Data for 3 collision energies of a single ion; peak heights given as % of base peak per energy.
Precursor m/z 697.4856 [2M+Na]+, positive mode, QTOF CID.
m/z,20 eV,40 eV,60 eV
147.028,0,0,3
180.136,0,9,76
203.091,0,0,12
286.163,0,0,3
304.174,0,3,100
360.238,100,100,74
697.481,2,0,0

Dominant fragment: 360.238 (C17H31N5NaO2+) at low energy, 304.174 (C13H23N5NaO2+) at high energy.
FORMULA	C17H31N5O2
SMILES	CN(CC1(O)CCCCCC1)C(=O)NCc1ncnn1C(C)(C)C
